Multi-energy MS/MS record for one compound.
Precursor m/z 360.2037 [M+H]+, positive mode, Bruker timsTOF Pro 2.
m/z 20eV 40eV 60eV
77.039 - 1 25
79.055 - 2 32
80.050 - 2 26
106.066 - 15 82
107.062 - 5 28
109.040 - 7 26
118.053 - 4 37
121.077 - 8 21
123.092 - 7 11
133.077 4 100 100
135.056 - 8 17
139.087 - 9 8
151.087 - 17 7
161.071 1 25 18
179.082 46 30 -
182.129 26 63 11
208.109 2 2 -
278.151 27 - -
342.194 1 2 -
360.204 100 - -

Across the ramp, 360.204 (C18H26N5O3+) is the base peak at the low end and 133.077 (C8H9N2+) at the high end.
Which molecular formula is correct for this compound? C18H25N5O3. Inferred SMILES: Cn1cc(C2(C)CN(C(=O)c3c[nH]nc3C3CCOCC3)CCO2)cn1.
